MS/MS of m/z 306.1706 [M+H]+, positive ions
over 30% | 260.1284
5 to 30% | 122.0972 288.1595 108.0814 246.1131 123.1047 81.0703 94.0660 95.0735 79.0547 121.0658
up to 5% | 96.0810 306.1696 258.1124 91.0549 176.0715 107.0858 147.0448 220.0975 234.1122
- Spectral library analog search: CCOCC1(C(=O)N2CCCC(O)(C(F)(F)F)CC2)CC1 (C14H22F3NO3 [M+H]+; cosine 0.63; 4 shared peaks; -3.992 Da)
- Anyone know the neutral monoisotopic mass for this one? 305.1627
- Molecular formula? C17H23NO4
- Give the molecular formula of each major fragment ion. 288.1595 C17H22NO3+; 260.1284 C15H18NO3+; 246.1131 C14H16NO3+; 122.0972 C8H12N+; 108.0814 C7H10N+
- SMILES: CC1C(O)CC2CCC1N2CCOc1cccc(C(=O)O)c1
- Which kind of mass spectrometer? Bruker timsTOF Pro 2
- Which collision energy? 40 eV
- Collision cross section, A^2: 169.8
